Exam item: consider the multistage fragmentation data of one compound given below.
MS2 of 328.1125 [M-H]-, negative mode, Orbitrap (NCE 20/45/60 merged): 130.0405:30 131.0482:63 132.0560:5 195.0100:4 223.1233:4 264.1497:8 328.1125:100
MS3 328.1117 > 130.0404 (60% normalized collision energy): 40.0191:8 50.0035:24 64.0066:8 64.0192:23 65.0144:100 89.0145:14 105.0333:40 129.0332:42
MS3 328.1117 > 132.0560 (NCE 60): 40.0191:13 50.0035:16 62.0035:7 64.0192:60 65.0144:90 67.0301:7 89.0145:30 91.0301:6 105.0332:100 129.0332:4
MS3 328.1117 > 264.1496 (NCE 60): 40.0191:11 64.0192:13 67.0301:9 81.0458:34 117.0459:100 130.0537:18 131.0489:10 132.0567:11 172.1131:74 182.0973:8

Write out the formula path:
C17H18N3O2S- -(C10H14O2S)-> C7H4N3-
C17H18N3O2S- -(C10H12O2S)-> C7H6N3-
Q: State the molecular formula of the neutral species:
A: C17H19N3O2S
Q: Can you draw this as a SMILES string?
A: Cc1cc(C)c(C)c(S(=O)(=O)Nc2ccn3nccc3c2)c1C
